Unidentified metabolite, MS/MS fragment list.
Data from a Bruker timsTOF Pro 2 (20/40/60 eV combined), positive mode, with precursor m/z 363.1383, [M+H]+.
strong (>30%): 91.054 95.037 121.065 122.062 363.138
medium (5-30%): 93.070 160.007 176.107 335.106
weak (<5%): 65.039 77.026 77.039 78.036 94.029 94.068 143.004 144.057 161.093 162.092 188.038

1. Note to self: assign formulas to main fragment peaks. 121.065 C8H9O+, 95.037 C5H5NO+, 91.054 C7H7+
2. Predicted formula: C18H22N2O4S
3. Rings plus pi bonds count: 9
4. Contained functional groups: methoxy, sulfonamide, benzene ring, pyridine
5. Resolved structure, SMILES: CCOc1ccc(S(=O)(=O)N(Cc2ccccc2OC)C2CC2)cn1
